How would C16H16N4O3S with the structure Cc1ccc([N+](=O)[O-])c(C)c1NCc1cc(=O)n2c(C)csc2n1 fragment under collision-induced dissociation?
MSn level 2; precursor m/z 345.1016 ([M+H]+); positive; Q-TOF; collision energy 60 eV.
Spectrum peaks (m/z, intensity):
strong (>30%): 94.0654 125.0165 151.0332 180.0336
medium (5-30%): 77.0390 130.0651 143.0735 156.0809
